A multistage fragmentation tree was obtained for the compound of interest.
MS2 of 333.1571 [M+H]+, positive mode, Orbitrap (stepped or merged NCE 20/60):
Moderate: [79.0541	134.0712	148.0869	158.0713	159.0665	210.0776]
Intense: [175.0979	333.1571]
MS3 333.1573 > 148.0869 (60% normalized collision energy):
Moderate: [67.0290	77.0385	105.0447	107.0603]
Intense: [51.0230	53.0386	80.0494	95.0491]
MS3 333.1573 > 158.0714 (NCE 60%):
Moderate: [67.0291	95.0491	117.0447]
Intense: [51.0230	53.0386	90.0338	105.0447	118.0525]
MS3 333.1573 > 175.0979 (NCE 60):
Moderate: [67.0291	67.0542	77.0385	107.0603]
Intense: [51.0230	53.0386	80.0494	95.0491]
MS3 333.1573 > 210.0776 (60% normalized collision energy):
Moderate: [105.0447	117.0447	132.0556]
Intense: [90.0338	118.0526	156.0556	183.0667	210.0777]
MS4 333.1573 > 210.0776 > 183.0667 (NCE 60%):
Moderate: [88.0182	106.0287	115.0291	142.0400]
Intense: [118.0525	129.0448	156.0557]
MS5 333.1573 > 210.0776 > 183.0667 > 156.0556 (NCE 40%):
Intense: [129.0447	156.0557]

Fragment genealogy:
C17H17N8+ -(C6H9N3)-> C11H8N5+ -(CHN)-> C10H7N4+ -(CHN)-> C9H6N3+
1. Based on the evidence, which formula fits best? C17H16N8
2. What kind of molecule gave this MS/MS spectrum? Organoheterocyclic compounds / Benzimidazoles
3. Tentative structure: c1cc(Nc2cc(C3CC3)[nH]n2)nc(Nc2ccc3nc[nH]c3c2)n1
